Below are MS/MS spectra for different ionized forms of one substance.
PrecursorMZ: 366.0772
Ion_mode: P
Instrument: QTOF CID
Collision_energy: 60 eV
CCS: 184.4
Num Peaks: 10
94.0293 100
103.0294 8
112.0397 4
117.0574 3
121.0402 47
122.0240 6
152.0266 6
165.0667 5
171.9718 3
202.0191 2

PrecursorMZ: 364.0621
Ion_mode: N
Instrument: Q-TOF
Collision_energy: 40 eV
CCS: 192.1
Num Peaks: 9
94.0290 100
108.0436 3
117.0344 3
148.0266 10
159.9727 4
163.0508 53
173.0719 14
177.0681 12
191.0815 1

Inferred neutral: 365.0699 from 366.0772 as [M+H]+; 365.0694 from 364.0621 as [M-H]-
Formula: C17H17Cl2N3O2
Fragments: from the [M+H]+ precursor, 152.0266 C8H7ClN+, 122.0240 C6H4NO2+, 121.0402 C6H5N2O+, 103.0294 C6H3N2+, 94.0293 C5H4NO+
Smiles: C1CN(c2cc(Cl)ccc2Cl)CC(C)N1C(=O)c1cccc(=O)[nH]1
Name: 6-[4-(2,5-dichlorophenyl)-2-methylpiperazine-1-carbonyl]-1,2-dihydropyridin-2-one
